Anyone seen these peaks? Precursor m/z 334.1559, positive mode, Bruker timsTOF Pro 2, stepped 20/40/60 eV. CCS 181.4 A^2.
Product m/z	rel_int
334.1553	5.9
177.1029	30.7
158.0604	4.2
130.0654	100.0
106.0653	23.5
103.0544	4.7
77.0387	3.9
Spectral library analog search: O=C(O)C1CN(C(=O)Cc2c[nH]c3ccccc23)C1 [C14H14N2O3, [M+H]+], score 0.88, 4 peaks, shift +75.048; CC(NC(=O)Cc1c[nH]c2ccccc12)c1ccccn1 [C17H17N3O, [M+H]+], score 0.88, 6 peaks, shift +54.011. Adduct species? [M+H]+. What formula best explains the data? C20H19N3O2. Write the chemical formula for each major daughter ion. 177.1029 C10H13N2O+; 158.0604 C10H8NO+; 130.0654 C9H8N+; 106.0653 C7H8N+; 103.0544 C8H7+. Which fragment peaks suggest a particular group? 130.0654 = indolylmethyl (quinolinium), 77.0387 = phenyl. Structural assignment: c1ccc2[nH]cc(CC(=O)NC3CCN(c4ccccc4)C3=O)c2c1.
